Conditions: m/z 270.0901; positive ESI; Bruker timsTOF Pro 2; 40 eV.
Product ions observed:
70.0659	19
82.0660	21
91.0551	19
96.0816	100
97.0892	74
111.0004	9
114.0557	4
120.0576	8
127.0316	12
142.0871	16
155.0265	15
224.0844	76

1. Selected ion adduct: [M+H]+
2. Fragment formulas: 224.0844 C12H15ClNO+; 155.0265 C8H8ClO+; 142.0871 C7H12NO2+; 97.0892 C6H11N+; 96.0816 C6H10N+; 91.0551 C7H7+; 82.0660 C5H8N+; 70.0659 C4H8N+
3. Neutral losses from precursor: CH2O2 (formic acid (or H2O + CO)) to 224.0844
4. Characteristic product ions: 70.0659 = pyrrolinium (proline/pyrrolidine immonium)
5. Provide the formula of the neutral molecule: C13H16ClNO3
6. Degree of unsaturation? 6
7. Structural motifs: carboxylic acid; tertiary amine; benzene ring; pyrrolidine; aryl chloride
8. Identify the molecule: 1-[2-(4-chlorophenoxy)ethyl]pyrrolidine-2-carboxylic acid
9. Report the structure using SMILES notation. O=C(O)C1CCCN1CCOc1ccc(Cl)cc1
